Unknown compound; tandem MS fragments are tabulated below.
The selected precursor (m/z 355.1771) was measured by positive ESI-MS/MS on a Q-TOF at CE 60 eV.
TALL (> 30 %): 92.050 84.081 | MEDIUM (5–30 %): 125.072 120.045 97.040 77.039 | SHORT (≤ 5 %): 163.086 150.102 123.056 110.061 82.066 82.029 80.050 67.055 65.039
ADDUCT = [M+H]+
FORMULA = C19H22N4O3
SMILES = O=C(Nc1ccccc1)C(=O)N1CCCCC1c1nnc(C2CCC2)o1
